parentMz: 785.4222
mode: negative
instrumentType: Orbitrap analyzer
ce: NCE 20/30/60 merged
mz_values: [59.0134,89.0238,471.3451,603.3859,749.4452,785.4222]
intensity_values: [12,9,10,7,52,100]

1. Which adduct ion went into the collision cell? [M+Cl]-
2. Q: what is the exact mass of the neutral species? 750.4554
3. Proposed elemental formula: C41H66O12
4. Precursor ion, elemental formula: C41H66ClO12-
5. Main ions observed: 749.4452 C41H65O12-, 471.3451 C30H47O4-, 89.0238 C3H5O3-, 59.0134 C2H3O2-
6. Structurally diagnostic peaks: 59.0134 = acetate or sugar cross-ring ion
7. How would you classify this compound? Lipids and lipid-like molecules > Prenol lipids > Triterpenoids
8. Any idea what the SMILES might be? CC1OC(OC2C(OC3CCC4(C)C(CCC5(C)C4CC=C4C6CC(C)(C)CCC6(C(=O)O)CCC45C)C3(C)CO)OCC(O)C2O)C(O)C(O)C1O
9. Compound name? alpha-Hederin
